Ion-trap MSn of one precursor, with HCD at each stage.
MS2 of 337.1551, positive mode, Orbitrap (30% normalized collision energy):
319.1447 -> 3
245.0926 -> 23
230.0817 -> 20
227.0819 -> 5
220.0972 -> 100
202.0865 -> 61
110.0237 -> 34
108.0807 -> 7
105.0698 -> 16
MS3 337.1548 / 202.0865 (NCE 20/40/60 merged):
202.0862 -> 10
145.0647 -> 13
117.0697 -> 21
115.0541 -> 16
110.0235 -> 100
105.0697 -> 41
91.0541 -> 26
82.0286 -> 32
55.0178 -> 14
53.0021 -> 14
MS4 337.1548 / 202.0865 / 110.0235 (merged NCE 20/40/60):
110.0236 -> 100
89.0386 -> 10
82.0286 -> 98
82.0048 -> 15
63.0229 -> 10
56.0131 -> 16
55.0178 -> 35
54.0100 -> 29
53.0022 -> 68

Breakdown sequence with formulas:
C20H21N2O3+, minus C8H9NO gives C12H12NO2+, minus C7H8 gives C5H4NO2+
Precursor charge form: [M+H]+
Molecular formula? C20H20N2O3
Molecule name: 2-(1,3-dioxooctahydro-4,6-ethenocyclopropa[f]isoindol-2(1H)-yl)-N-(3-methylphenyl)acetamide
SMILES: C1C2C3C=CC(C12)C1C(=O)N(CC(=O)Nc2cccc(C)c2)C(=O)C31
